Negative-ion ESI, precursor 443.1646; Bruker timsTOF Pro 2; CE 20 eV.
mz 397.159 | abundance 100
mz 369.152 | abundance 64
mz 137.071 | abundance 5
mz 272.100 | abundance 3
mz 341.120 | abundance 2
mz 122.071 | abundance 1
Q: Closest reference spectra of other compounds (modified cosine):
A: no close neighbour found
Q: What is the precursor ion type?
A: [M+HCOO]-
Q: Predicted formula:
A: C20H20F2N6O
Q: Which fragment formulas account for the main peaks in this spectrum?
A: 397.159 C20H19F2N6O-
Q: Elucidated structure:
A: O=C(NC1CCc2nc(-c3ccc(F)cc3F)cn2C1)c1cn(C2CCC2)nn1
